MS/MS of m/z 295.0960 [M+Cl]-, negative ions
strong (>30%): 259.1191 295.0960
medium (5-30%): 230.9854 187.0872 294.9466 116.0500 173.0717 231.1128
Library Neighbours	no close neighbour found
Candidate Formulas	C8H17ClN8 (+0.5 ppm), C12H20O6 (+2.3 ppm), C13H16N4O2 (-2.8 ppm); 6 CHNOPSFCl formulas within 5 ppm
Formula	C13H16N4O2
Neutral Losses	ClH (hydrogen chloride) to 259.1191
Smiles	CC(O)CNC(=O)Cn1cc(-c2ccccc2)nn1
Instrument	Orbitrap ID-X
Collision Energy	merged NCE 15/20/60
